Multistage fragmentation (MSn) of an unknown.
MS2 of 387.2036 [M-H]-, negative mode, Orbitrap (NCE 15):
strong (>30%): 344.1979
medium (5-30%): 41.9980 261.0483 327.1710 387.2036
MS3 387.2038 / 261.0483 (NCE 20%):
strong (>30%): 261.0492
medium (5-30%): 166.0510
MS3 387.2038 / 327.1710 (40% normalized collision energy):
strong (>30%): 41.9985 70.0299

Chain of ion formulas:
C20H27N4O4-, minus CH4N2O gives C19H23N2O3-
Formula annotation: C20H28N4O4
Enter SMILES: COc1cc(C)ccc1C(=O)N1CCC2(NC(=O)CCNC(N)=O)CCCC12
